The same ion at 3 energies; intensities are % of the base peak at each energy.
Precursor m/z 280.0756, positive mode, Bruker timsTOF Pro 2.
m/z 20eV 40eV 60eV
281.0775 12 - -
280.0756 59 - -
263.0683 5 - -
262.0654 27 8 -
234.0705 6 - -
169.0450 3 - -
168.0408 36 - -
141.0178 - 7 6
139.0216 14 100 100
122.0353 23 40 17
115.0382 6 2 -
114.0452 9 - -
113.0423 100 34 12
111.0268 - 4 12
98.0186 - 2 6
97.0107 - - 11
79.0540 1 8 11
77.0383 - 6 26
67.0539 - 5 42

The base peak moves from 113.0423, C6H9S+, at the lowest energy to 139.0216, C7H7OS+, at the highest.
Adduct	[M+H]+
Fragments	262.0654 C12H12N3O2S+; 168.0408 C6H6N3O3+; 139.0216 C7H7OS+; 122.0353 C5H4N3O+; 113.0423 C6H9S+; 111.0268 C6H7S+; 97.0107 C5H5S+
Formula	C12H13N3O3S
Smiles	Cc1cc(C(=O)Nc2ccn(CC(=O)O)n2)sc1C
